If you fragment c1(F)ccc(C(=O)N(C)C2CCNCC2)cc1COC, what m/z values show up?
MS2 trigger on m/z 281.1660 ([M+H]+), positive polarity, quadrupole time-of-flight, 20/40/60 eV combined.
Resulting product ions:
{[84.0809, 100] = C5H10N+ | [167.0507, 90] = C9H8FO2+ | [107.0295, 81] = C7H4F+ | [281.1667, 65] = C15H22FN2O2+ | [137.0401, 23] = C8H6FO+ | [109.0451, 17] = C7H6F+ | [198.0929, 16] = C10H13FNO2+ | [81.0136, 7] | [139.0557, 7] = C8H8FO+ | [83.0291, 3] | [166.0663, 3] = C9H9FNO+}
CCS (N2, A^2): 170.2
